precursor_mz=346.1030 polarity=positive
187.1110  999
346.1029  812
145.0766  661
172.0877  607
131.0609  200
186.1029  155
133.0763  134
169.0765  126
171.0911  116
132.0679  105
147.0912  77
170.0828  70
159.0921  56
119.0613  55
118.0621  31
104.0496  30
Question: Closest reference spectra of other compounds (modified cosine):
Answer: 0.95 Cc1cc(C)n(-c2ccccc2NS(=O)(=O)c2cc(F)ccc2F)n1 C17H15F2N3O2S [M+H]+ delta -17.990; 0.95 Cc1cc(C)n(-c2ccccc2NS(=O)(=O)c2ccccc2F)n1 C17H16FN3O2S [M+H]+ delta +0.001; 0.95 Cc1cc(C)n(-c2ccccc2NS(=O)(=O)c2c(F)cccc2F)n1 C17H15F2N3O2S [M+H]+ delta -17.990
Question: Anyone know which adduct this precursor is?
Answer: [M+H]+
Question: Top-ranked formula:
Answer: C17H16FN3O2S
Question: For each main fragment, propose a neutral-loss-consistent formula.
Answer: 186.1029 C11H12N3+; 171.0911 C11H11N2+; 169.0765 C11H9N2+
Question: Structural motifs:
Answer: aniline nitrogen, sulfonamide, benzene ring, pyrazole, aryl fluoride
Question: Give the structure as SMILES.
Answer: Cc1cc(C)n(-c2ccccc2NS(=O)(=O)c2cccc(F)c2)n1
Question: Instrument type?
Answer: Bruker timsTOF Pro 2
Question: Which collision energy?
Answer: stepped 20/40/60 eV
Question: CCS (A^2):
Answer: 171.9
